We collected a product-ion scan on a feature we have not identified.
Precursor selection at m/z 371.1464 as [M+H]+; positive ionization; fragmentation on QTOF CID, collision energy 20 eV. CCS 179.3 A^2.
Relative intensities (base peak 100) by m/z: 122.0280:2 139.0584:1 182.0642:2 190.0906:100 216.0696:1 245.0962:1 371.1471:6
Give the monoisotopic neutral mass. 370.1385
Fragment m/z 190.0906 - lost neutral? C9H11NOS
Deduce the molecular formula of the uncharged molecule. C17H26N2O3S2
Functional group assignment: sulfone, urea, thiophene
Elucidated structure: CC(C)(CNC(=O)N1CCC2(CCC2)S(=O)(=O)CC1)c1cccs1
